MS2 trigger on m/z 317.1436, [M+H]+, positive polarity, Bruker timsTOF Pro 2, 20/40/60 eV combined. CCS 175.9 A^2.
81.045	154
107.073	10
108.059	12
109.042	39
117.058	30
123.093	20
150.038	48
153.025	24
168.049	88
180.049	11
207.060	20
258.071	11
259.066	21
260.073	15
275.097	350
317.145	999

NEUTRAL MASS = 316.1358
FORMULA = C16H20N4OS
PRECURSOR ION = C16H21N4OS+
NAME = 5-(propan-2-yl)-2-{[1-(propan-2-yl)-1H-pyrazol-3-yl]methyl}-3H,4H-thieno[2,3-d]pyrimidin-4-one
SMILES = CC(C)c1csc2nc(Cc3ccn(C(C)C)n3)[nH]c(=O)c12
